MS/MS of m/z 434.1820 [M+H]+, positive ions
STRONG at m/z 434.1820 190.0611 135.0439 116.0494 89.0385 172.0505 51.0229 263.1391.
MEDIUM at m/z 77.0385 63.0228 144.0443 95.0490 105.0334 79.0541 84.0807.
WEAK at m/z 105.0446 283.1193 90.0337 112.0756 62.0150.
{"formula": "C23H23N5O4", "groups": "amide; benzene ring; pyridine; piperidine; pyrazole", "smiles": "c1c(-c2ccncc2)n[nH]c1C(=O)N1CCCC(C(=O)NCc2ccc3c(c2)OCO3)C1", "name": "N-[(2H-1,3-BENZODIOXOL-5-YL)METHYL]-1-[5-(PYRIDIN-4-YL)-1H-PYRAZOLE-3-CARBONYL]PIPERIDINE-3-CARBOXAMIDE", "instrument": "Orbitrap ID-X, MSn scans merged into one pseudo-MS2", "collision_energy": "merged NCE 20/40/45/60"}
